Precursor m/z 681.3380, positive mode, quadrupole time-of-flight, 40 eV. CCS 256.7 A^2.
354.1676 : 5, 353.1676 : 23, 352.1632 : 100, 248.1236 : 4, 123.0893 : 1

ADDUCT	[2M+Na]+
FORMULA	C18H23N3O3
SMILES	CCc1nn(C)cc1C(=O)N1CC(O)CC1c1cccc(OC)c1
